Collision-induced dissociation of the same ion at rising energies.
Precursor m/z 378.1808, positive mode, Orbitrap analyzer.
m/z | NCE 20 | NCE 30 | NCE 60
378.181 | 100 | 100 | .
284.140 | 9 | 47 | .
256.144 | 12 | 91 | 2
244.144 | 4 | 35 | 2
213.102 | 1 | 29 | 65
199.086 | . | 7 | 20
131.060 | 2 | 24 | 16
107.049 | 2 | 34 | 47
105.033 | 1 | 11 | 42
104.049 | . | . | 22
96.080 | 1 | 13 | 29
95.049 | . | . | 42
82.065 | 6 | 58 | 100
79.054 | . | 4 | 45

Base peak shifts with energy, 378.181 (C22H24N3O3+) first, then 82.065 (C5H8N+) at the top of the ramp.
1. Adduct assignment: [M+H]+
2. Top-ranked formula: C22H23N3O3
3. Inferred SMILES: O=C(COc1ccccc1)N1CCC(Cc2nnc(-c3ccccc3)o2)CC1
4. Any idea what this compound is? 2-PHENOXY-1-{4-[(5-PHENYL-1,3,4-OXADIAZOL-2-YL)METHYL]PIPERIDIN-1-YL}ETHAN-1-ONE
